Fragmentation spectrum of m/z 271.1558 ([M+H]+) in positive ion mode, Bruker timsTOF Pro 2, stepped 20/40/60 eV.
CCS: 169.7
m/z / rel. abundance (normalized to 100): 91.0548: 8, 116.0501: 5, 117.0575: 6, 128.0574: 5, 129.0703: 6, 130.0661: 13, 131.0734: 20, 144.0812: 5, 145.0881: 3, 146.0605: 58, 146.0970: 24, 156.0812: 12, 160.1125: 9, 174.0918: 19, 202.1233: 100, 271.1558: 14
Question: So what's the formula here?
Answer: C15H18N4O
Question: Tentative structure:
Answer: Cc1ccc2c(c1)CCCN2C(=O)CCn1cncn1
